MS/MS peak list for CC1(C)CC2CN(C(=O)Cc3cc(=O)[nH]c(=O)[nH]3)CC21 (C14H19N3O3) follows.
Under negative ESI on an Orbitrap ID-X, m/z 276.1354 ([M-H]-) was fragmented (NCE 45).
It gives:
276.1346 (43), 151.0143 (999), 108.0086 (196), 65.9980 (49), 65.0028 (89), 64.0187 (75), 41.9981 (382)
